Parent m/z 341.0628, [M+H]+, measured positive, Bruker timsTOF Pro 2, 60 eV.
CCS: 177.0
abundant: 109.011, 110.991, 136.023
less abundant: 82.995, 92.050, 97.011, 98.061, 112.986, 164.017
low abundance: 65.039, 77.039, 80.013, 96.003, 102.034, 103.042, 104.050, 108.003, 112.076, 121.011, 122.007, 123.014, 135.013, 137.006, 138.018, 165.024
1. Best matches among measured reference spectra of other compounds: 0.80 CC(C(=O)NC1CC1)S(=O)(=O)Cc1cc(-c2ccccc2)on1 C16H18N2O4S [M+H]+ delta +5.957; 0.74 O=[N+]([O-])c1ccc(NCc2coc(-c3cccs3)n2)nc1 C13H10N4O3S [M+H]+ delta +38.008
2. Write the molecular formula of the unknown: C14H16N2O4S2
3. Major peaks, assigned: 164.017 C8H6NOS+, 136.023 C7H6NS+, 98.061 C5H8NO+, 92.050 C6H6N+, 82.995 C4H3S+
4. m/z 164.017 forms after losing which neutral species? C6H11NO3S
5. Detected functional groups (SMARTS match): amide, sulfone, thiophene
6. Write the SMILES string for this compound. N(C(=O)C(C)S(=O)(=O)Cc1cc(-c2cccs2)on1)C1CC1
